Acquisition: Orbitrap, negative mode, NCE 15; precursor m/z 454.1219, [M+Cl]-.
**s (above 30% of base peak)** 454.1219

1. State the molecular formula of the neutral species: C21H21N7OS
2. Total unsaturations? 15
